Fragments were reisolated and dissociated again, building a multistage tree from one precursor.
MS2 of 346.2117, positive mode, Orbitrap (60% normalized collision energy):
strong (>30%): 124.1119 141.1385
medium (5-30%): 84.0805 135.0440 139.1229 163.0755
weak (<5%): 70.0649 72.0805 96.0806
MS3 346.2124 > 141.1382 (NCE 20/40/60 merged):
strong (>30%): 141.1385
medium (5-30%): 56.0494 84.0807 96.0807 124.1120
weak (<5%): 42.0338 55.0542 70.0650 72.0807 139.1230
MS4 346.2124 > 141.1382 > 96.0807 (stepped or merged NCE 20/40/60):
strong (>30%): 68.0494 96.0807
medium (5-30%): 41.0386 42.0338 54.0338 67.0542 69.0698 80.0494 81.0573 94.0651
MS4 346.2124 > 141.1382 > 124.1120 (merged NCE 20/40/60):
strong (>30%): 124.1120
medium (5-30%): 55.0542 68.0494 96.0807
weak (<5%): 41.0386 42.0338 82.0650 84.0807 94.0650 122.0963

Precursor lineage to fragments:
C19H28N3O3+ -(C11H11NO3)-> C8H17N2+ -(C2H7N)-> C6H10N+
C19H28N3O3+ -(C11H11NO3)-> C8H17N2+ -(H3N)-> C8H14N+
- Ionization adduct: [M+H]+
- Determine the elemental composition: C19H27N3O3
- Top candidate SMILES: CC1CN2CCCC2CN1C(=O)NCc1ccc2c(c1)OCCCO2
- Can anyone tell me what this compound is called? N-[(3,4-dihydro-2H-1,5-benzodioxepin-7-yl)methyl]-3-methyl-octahydropyrrolo[1,2-a]pyrazine-2-carboxamide
